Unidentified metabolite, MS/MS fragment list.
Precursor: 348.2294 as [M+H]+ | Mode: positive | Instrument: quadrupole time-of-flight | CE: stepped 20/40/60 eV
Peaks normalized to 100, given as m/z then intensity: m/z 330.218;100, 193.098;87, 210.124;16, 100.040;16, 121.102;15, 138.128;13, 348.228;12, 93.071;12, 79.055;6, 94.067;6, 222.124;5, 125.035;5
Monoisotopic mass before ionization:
347.2209
Assign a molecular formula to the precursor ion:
C19H30N3O3+
What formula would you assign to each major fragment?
330.218 C19H28N3O2+; 210.124 C10H16N3O2+; 193.098 C10H13N2O2+; 138.128 C9H16N+; 121.102 C9H13+; 94.067 C6H8N+; 93.071 C7H9+; 79.055 C6H7+
Which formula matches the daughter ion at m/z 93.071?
C7H9+
What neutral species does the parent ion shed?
H2O (water) to 330.218
Molecular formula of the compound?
C19H29N3O3
Double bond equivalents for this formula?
7
What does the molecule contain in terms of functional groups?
amide, alcohol, piperidine
Enter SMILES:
O=C(CCc1nnc(C2CCCC2)o1)N1CCC2(O)CCCCC2C1
Which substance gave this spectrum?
1-(4a-hydroxy-decahydroisoquinolin-2-yl)-3-(5-cyclopentyl-1,3,4-oxadiazol-2-yl)propan-1-one
